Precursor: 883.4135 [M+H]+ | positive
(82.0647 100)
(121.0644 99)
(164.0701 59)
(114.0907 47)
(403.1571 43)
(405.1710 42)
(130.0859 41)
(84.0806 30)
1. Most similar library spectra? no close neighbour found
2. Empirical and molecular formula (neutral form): C49H54N8O8
3. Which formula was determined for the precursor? C49H55N8O8+
4. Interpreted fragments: 164.0701 C9H10NO2+, 130.0859 C6H12NO2+, 114.0907 C6H12NO+, 84.0806 C5H10N+, 82.0647 C5H8N+
5. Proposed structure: COCC1CC(c2ncc(-c3ccc4c(c3)COc3cc5c(ccc6[nH]c(C7CCC(C)N7C(=O)C(NC(=O)OC)C(C)C)nc65)cc3-4)[nH]2)N(C(=O)C(NC(=O)OC)c2ccccc2)C1
6. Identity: Velpatasvir
7. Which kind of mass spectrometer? Orbitrap ID-X
8. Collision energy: NCE 60%
